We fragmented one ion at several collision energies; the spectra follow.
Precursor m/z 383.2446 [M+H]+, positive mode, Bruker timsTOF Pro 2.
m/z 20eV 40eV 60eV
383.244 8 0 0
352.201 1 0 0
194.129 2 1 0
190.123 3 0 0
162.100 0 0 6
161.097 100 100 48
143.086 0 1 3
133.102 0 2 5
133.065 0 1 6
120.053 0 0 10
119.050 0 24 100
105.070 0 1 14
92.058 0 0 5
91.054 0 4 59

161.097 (C11H13O+) is most intense at low collision energy but is overtaken by 119.050 (C8H7O+) at high collision energy.
Annotate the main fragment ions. 161.097 C11H13O+; 119.050 C8H7O+; 105.070 C8H9+; 91.054 C7H7+. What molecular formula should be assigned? C22H30N4O2. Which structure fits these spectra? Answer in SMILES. Cc1c(C2C(CNCc3cccc4c3OC(C)(C)C4)CC(=O)N2C)cnn1C.
